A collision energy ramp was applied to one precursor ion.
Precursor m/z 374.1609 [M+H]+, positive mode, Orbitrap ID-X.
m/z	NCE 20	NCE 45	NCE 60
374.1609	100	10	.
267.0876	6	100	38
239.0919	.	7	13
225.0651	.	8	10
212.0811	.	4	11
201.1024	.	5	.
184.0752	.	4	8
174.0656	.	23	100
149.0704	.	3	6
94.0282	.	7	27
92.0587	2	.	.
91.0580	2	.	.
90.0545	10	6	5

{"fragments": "267.0876 C14H11N4O2+; 239.0919 C13H11N4O+; 212.0811 C12H10N3O+", "formula": "C21H19N5O2", "smiles": "c1cccc(NC(=O)c2cnc(Nc3nc4cc(C)ccc4o3)nc2C)c1C"}
